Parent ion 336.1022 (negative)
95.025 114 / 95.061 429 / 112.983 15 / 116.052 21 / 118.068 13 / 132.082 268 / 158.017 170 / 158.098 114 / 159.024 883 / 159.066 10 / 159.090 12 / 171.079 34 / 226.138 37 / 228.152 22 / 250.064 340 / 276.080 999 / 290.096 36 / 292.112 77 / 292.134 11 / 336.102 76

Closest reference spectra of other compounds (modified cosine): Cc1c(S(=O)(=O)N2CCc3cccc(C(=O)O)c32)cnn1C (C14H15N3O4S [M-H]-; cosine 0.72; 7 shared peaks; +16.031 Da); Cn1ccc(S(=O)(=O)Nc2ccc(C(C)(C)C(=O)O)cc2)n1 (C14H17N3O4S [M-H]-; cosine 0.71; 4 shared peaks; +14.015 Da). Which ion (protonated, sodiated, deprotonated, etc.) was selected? [M-H]-. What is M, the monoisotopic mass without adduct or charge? 337.1096. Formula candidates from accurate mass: C15H19N3O4S (-0.4 ppm), C9H18F3N3O7 (-0.6 ppm), C11H21ClN5O3P (+7.2 ppm); 68 CHNOPSFCl formulas within 10 ppm. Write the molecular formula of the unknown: C15H19N3O4S. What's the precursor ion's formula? C15H18N3O4S-. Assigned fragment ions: 276.080 C13H14N3O2S-; 250.064 C11H12N3O2S-; 159.024 C5H7N2O2S-; 132.082 C9H10N-; 95.061 C5H7N2-. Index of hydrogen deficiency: 8. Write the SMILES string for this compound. Cc1nc(S(=O)(=O)Nc2ccc(C(C)CC(=O)O)cc2)cn1C. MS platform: Bruker timsTOF Pro 2. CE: 40 eV. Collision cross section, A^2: 180.0.
